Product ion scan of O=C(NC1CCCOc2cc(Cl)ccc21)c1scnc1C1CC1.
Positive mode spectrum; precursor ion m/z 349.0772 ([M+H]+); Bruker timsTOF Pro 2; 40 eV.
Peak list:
+++, above 30% of base peak:
152.0175 [C7H6NOS+],169.0438 [C7H9N2OS+],124.0224 [C6H6NS+],146.0732,97.0114,141.0124 [C5H5N2OS+],125.0173 [C5H5N2S+]
++, 5-30%:
181.0426 [C8H9N2OS+],126.0381 [C6H8NS+],98.0074 [C4H4NS+],145.0655 [C10H9O+],151.0332 [C7H7N2S+],113.0174 [C4H5N2S+],126.0014 [C5H4NOS+],117.0706 [C9H9+]
